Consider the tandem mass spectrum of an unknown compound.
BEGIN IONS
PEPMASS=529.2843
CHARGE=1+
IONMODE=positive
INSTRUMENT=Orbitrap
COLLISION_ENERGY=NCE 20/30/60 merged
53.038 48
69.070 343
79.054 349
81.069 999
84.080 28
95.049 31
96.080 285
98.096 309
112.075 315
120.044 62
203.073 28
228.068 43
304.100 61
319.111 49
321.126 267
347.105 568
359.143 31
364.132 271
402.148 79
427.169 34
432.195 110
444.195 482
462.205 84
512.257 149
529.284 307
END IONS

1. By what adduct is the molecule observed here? [M+H]+
2. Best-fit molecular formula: C29H33FN8O
3. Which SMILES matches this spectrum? NC1CCC(Nc2nc(Nc3ccc(C(=O)N4CCCCC4)cc3)c3ncn(-c4cccc(F)c4)c3n2)CC1
4. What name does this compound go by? Purfalcamine
